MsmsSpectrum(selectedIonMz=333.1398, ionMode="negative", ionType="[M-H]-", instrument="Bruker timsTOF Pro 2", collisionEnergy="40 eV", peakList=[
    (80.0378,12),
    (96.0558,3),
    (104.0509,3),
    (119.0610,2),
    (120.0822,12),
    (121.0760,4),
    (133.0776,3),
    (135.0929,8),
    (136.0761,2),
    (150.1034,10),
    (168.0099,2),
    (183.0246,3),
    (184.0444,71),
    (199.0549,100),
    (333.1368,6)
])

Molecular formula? C16H22N4O2S
Proposed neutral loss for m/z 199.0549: C8H10N2
Write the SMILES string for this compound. CN(C)c1cccc(S(=O)(=O)N2CCCC(c3ncc[nH]3)C2)c1
